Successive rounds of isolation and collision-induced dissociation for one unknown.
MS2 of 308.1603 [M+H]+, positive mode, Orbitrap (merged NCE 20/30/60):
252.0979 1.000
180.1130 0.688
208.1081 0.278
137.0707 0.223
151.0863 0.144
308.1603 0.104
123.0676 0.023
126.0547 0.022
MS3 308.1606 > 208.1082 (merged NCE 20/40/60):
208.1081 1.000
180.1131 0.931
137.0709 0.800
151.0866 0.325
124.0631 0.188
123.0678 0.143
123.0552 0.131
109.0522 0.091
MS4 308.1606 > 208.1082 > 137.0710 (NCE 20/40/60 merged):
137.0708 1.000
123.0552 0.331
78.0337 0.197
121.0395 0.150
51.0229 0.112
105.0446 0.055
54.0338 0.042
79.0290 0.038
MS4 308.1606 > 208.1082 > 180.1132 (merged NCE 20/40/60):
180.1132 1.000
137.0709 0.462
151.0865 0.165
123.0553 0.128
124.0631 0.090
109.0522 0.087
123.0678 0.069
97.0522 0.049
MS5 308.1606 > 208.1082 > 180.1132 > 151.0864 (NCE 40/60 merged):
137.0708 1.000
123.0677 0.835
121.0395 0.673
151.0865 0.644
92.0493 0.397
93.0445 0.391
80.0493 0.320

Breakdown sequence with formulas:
C15H22N3O4+ -(C5H8O2)-> C10H14N3O2+ -(C3H5NO)-> C7H9N2O+
C15H22N3O4+ -(C5H8O2)-> C10H14N3O2+ -(CO)-> C9H14N3O+ -(CH3N)-> C8H11N2O+
Q: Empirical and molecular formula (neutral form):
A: C15H21N3O4
Q: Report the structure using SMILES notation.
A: N1(c2ccnc(OC)c2)CCN(C(=O)OC(C)(C)C)CC1=O
